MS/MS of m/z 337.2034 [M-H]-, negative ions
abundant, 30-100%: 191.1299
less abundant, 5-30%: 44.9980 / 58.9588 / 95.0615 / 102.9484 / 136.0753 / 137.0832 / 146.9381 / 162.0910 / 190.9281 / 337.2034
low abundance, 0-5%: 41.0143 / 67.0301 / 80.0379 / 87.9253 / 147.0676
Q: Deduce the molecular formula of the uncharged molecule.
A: C20H26N4O
Q: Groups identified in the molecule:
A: amide; benzene ring; pyrrolidine; pyrimidine
Q: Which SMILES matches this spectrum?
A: Cc1nc(N2CCCC2)nc(C)c1NC(=O)CCCc1ccccc1
Q: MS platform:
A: Orbitrap ID-X, MSn scans merged into one pseudo-MS2
Q: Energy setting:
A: merged NCE 20/40/45/60
